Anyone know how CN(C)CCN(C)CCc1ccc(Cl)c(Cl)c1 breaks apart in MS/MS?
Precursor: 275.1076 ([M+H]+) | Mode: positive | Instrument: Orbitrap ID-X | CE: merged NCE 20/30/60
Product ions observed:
42.0338		0.03
44.0494		0.06
70.0649		0.05
72.0806		1.00
102.0461		0.13
137.0151		0.34
138.0229		0.04
172.9921		0.31
230.0501		0.70
275.1081		0.14
